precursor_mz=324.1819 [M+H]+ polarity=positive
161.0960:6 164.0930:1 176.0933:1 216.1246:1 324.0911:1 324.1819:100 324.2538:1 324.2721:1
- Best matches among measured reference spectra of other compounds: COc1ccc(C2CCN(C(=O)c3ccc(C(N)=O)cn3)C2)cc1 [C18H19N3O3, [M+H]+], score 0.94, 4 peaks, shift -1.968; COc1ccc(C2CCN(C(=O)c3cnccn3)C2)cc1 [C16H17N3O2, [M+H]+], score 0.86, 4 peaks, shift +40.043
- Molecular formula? C18H21N5O
- State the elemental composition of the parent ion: C18H22N5O+
- Which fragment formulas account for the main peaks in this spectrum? 161.0960 C11H13O+
- Canonical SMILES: COc1cccc(C2CCCN2c2nc(C)nc3c2cnn3C)c1
- MS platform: Orbitrap ID-X
- Collision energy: NCE 20%
